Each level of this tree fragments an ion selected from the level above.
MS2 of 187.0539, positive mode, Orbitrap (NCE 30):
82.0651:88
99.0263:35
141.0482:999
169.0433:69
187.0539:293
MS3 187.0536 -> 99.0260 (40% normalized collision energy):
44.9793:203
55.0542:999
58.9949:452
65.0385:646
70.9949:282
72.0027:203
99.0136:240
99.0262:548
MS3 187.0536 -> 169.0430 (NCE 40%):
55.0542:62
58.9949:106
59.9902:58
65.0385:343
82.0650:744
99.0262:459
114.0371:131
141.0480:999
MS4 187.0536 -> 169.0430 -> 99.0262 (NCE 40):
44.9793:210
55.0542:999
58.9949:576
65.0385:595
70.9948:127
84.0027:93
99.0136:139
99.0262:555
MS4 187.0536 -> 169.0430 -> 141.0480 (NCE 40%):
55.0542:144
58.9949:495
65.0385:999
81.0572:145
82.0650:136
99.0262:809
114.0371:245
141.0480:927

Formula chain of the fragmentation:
C7H11N2O2S+ -(H2O)-> C7H9N2OS+ -(CO)-> C6H9N2S+
adduct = [M+H]+
formula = C7H10N2O2S
smiles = CC(C)c1sc(N)nc1C(=O)O
